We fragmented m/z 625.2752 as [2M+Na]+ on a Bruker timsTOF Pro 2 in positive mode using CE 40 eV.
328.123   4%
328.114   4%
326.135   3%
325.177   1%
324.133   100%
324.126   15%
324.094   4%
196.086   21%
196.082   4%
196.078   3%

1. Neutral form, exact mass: 301.1426
2. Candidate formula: C16H19N3O3
3. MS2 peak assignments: 324.133 C16H19N3NaO3+, 196.086 C12H10N3+
4. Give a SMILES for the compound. CC(C)(CC(=O)Nc1cccc(Cn2cccn2)c1)C(=O)O
